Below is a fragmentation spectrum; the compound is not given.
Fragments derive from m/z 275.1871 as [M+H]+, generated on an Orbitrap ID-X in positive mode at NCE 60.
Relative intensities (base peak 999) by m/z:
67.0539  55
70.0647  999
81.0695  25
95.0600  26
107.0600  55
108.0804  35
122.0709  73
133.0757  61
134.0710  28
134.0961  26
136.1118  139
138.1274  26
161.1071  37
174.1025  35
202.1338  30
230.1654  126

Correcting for [M+H]+, the parent compound comes out at 275.1871 - 1.0073 = 274.1798 Da.
Accurate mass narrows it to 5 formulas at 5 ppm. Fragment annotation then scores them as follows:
C15H22N4O +1.7 ppm, 93%
C12H23FN4O2 -2.5 ppm, 81%
C13H27N2O2P -4.3 ppm, 74%
Record: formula C15H22N4O; mass accuracy +1.7 ppm; RDBE 7; chosen by fragment support.
Interpreting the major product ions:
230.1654 C14H20N3+, loss of formamide (or NH3 + CO) (CH3NO)
136.1118 C9H14N+, loss of C6H9N3O
133.0757 C8H9N2+, loss of C7H14N2O
122.0709 C6H8N3+, loss of C9H15NO
70.0647 C4H8N+, loss of C11H15N3O; pyrrolinium (proline/pyrrolidine immonium)
Product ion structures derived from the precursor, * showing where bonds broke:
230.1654 *c1cc(N2CCC(C3CCCN3)CC2)ccn1
136.1118 *CCC(CC*)C1CCCN1
70.0647 *C1CCCN1
All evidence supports C15H22N4O with the connectivity NC(=O)c1cc(N2CCC(C3CCCN3)CC2)ccn1.
